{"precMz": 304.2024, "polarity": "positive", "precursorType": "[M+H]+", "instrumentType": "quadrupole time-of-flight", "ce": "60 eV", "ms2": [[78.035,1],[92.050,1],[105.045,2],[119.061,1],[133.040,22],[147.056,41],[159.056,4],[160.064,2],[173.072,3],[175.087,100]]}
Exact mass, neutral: 303.1947
Neutral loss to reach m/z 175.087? C7H15NO
Formula: C17H25N3O2
Equivalents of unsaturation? 7
Substructure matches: alcohol; urea; pyridine
Suggested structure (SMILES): O=C(Nc1cnc2c(c1)CCCC2)N1CCCC(CO)CC1
What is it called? 4-(hydroxymethyl)-N-(5,6,7,8-tetrahydroquinolin-3-yl)azepane-1-carboxamide
